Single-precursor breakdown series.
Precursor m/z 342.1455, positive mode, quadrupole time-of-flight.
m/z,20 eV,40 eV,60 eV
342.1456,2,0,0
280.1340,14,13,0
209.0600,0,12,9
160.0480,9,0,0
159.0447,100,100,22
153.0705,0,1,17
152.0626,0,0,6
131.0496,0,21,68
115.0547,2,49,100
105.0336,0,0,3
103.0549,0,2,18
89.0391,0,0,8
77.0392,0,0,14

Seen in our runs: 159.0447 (C10H7O2+) tops the low-energy scan, 115.0547 (C9H7+) tops the high-energy scan.
ADDUCT: [M+H]+
FRAGMENTS: 209.0600 C14H9O2+; 159.0447 C10H7O2+; 131.0496 C9H7O+; 115.0547 C9H7+; 103.0549 C8H7+; 77.0392 C6H5+
FORMULA: C18H19N3O4
SMILES: COC1CC(c2nc(C)no2)N(C(=O)C2=Cc3ccccc3OC2)C1
NAME: 5-[(2R,4R)-1-(2H-chromene-3-carbonyl)-4-methoxypyrrolidin-2-yl]-3-methyl-1,2,4-oxadiazole
